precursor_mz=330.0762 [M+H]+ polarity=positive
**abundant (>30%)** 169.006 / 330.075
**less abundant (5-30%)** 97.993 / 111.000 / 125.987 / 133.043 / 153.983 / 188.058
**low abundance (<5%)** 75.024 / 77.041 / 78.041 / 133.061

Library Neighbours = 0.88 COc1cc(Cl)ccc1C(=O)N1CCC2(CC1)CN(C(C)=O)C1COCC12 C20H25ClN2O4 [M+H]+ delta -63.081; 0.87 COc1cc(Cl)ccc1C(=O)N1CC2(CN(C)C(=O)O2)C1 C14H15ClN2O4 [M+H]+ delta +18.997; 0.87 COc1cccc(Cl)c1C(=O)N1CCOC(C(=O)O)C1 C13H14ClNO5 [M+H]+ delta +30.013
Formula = C15H12ClN5O2
Fragments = 169.006 C8H6ClO2+; 111.000 C6H4Cl+; 97.993 C5H3Cl+; 75.024 C6H3+
Smiles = COc1ccc(Cl)cc1C(=O)Nc1ccc(-n2cnnn2)cc1
Instrument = Bruker timsTOF Pro 2
Collision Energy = 20/40/60 eV combined
Ccs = 186.1
